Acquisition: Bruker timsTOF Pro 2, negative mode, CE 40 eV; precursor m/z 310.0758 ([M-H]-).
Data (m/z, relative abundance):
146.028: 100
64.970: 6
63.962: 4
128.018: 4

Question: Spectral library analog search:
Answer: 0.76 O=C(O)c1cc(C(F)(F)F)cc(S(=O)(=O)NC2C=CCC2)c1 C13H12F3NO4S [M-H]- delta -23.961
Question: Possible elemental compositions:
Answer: C10H13F4N5S (+1.0 ppm), C14H17NO5S (+1.1 ppm), C13H15FN3O3P (-1.4 ppm), C15H10FN5O2 (+3.9 ppm); 55 CHNOPSFCl formulas within 10 ppm
Question: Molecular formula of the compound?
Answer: C14H17NO5S
Question: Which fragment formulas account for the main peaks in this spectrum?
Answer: 146.028 C5H8NO2S-; 64.970 HO2S-; 63.962 O2S-
Question: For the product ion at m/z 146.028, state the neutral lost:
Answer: C9H8O3
Question: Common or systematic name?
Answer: 3-[(cyclopent-2-en-1-yl)sulfamoyl]-5-(methoxymethyl)benzoic acid
Question: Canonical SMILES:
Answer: COCc1cc(C(=O)O)cc(S(=O)(=O)NC2C=CCC2)c1
